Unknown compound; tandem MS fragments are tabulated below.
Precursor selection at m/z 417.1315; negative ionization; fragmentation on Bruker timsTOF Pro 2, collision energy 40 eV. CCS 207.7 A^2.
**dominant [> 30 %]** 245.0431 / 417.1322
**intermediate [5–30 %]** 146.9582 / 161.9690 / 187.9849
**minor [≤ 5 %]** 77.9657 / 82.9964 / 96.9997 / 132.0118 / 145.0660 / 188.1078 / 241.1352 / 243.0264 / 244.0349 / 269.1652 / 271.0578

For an [M-H]- ion, the uncharged species has mass 417.1315 + 1.0073 = 418.1388 Da.
Candidates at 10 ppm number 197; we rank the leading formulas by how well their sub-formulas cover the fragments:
C21H26N2O3S2 +0.7 ppm, 100%
C18H27FN2O4S2 -2.0 ppm, 100%
C19H26ClF2N2O2P -0.2 ppm, 98%
C13H28ClFN6O2S2 0.0 ppm, 95%
C9H24ClF4N8O2P +0.8 ppm, 95%
Equal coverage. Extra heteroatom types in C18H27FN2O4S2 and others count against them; C21H26N2O3S2 stands (+0.7 ppm, RDBE 10).
Taking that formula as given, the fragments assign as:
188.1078 C12H14NO-, loss of C9H11NO2S2
187.9849 C6H6NO2S2-, loss of C15H19NO
161.9690 C4H4NO2S2-, loss of C17H21NO
146.9582 C4H3O2S2-, loss of C17H22N2O
96.9997 C4H3NS-, loss of C17H22NO3S
Bond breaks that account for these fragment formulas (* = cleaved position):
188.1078 *N(*)C(=O)C1(c2cc(C)cc(C)c2)CC1
161.9690 *NS(=O)(=O)c1cccs1
146.9582 *S(=O)(=O)c1cccs1
Record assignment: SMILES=Cc1cc(C)cc(C2(C(=O)N3CCC(NS(=O)(=O)c4cccs4)CC3)CC2)c1; formula=C21H26N2O3S2
